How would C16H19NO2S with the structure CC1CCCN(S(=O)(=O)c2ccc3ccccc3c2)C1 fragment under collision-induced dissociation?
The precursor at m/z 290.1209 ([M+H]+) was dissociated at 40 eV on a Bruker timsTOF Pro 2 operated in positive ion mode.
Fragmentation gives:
84.081   18; 98.097   22; 127.055   100
CCS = 164.3
